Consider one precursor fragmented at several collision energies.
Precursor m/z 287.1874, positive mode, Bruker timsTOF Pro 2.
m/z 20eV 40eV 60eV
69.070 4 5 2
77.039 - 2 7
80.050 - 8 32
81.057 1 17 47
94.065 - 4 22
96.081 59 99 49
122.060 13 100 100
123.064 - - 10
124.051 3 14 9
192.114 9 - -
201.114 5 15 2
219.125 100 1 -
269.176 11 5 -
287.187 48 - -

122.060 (C7H8NO+) becomes the base peak at high energy, while 219.125 (C11H15N4O+) holds that role at low energy.
Which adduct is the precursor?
[M+H]+
What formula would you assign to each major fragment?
269.176 C16H21N4+, 219.125 C11H15N4O+, 201.114 C11H13N4+, 124.051 C5H6N3O+, 122.060 C7H8NO+, 96.081 C6H10N+, 94.065 C6H8N+, 81.057 C5H7N+
Based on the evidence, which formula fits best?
C16H22N4O
What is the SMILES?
Cc1cc(NC(=O)c2ccc(C)n2C)nn1C(C)C1CC1
